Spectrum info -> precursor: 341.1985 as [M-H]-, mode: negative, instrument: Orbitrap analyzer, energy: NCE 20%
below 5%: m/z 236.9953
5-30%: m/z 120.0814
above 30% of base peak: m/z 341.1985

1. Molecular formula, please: C19H26N4O2
2. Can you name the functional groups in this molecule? amide; benzene ring; pyrazole
3. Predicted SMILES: c1cc(NC(=O)C(C)Nc2cnn(CC3CCCO3)c2)cc(C)c1C
